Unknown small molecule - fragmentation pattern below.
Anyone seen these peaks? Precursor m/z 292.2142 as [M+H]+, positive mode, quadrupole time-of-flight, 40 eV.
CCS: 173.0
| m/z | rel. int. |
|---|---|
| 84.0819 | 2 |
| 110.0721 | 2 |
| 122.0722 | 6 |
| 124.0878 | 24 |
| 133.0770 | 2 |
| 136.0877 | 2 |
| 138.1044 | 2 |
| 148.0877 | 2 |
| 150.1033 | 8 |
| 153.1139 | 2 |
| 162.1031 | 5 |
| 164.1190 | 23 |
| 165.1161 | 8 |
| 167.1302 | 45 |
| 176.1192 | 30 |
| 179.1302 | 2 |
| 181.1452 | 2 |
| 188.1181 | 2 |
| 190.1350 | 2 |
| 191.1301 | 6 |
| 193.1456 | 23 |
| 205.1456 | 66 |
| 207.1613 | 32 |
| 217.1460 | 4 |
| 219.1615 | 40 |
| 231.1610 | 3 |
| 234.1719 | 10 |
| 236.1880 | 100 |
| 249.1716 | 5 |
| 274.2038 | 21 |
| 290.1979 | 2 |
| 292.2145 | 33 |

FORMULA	C15H25N5O
RDBE	6
GROUPS	amide, secondary amine, aniline nitrogen, piperidine, piperazine, pyrazole
NAME	1-{3-[5-(piperazin-1-yl)-1H-pyrazol-3-yl]piperidin-1-yl}propan-1-one
SMILES	CCC(=O)N1CCCC(c2cc(N3CCNCC3)[nH]n2)C1
